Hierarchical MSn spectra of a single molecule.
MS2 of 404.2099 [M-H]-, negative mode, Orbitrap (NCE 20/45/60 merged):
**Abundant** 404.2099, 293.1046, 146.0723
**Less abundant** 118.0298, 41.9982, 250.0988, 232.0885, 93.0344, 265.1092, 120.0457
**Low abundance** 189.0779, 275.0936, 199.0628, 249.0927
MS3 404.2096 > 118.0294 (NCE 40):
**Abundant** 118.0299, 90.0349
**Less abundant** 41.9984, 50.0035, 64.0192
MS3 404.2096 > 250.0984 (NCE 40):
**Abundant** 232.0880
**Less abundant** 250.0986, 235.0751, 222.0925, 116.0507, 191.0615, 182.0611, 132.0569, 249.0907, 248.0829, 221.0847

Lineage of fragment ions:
C23H26N5O2- -(C16H22N4O)-> C7H4NO-
C23H26N5O2- -(C8H14N2O)-> C15H12N3O-
{"formula": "C23H27N5O2", "smiles": "Cc1cc(C(=O)NC2CC3(CCN(C)CC3)Oc3ccccc32)c2c(C)[nH]nc2n1"}
